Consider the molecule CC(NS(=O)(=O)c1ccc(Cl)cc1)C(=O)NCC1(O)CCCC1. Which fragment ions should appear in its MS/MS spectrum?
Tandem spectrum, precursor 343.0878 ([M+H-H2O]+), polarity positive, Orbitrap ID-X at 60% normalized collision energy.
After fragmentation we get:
moz <- c(53.038, 79.054, 81.070, 98.096, 111.044, 129.010, 139.006, 174.962)
relInt <- c(8, 38, 100, 22, 11, 64, 82, 57)
